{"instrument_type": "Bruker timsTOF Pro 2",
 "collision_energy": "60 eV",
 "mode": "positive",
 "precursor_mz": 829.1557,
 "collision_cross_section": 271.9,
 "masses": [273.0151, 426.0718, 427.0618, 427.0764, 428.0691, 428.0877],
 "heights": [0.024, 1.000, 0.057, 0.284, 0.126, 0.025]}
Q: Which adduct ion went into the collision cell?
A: [2M+Na]+
Q: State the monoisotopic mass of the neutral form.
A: 403.0824
Q: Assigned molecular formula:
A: C19H18FN3O2S2
Q: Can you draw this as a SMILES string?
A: O=C(CSCc1nc2sc3c(c2c(=O)[nH]1)CCCC3)Nc1ccc(F)cc1
